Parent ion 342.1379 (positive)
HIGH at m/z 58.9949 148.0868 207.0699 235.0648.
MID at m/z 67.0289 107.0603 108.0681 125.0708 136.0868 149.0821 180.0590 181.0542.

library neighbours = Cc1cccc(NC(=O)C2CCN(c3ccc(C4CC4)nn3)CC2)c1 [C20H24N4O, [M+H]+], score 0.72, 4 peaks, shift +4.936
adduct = [M+H]+
neutral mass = 341.1310
formula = C17H19N5OS
precursor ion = C17H20N5OS+
fragments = 235.0648 C10H11N4OS+, 207.0699 C9H11N4S+, 181.0542 C7H9N4S+, 149.0821 C7H9N4+, 58.9949 C2H3S+
smiles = Cc1ccc(NC(=O)C(C)Sc2nc3nc(C)cc(C)n3n2)cc1
instrument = Orbitrap ID-X, MSn scans merged into one pseudo-MS2
collision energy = stepped or merged NCE 20/30/40/60
